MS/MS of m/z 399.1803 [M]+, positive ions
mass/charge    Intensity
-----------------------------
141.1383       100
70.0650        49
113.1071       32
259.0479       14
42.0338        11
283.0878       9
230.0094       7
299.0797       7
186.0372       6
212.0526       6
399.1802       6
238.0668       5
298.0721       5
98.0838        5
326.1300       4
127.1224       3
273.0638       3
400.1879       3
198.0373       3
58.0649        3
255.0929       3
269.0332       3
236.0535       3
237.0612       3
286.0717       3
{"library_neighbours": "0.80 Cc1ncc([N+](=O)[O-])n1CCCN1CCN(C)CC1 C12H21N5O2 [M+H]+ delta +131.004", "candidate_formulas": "C19H30NO6P (-0.6 ppm), C22H29N3S2 (+1.4 ppm), C14H25F4N7S (-5.0 ppm); 43 CHNOPSFCl formulas within 5 ppm", "formula": "C22H29N3S2", "fragments": "299.0797 C17H17NS2+; 259.0479 C14H13NS2+; 230.0094 C12H8NS2+; 186.0372 C11H8NS+; 141.1383 C8H17N2+; 113.1071 C6H13N2+; 70.0650 C4H8N+; 42.0338 C2H4N+", "smiles": "c1(SCC)ccc2c(c1)N(CCCN1CCN(C)CC1)c1ccccc1S2", "name": "thiethylperazine", "instrument": "Orbitrap ID-X, MSn scans merged into one pseudo-MS2", "collision_energy": "merged NCE 20/30/40/60"}
